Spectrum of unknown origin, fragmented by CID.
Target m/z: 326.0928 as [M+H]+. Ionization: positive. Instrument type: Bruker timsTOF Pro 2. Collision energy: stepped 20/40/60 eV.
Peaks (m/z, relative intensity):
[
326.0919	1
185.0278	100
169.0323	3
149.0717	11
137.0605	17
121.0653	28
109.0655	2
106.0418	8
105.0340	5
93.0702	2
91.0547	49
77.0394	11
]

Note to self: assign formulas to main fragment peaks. 185.0278 C8H9O3S+; 169.0323 C8H9O2S+; 121.0653 C8H9O+; 105.0340 C7H5O+; 91.0547 C7H7+; 77.0394 C6H5+
m/z 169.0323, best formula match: C8H9O2S+
The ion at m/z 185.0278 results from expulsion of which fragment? C4H7N5O
From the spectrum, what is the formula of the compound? C12H15N5O4S
RDBE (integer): 8
Structure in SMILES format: CNC(=O)c1nn[nH]c1NS(=O)(=O)c1ccc(OC)c(C)c1
Identified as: 5-(4-methoxy-3-methylbenzenesulfonamido)-N-methyl-1H-1,2,3-triazole-4-carboxamide
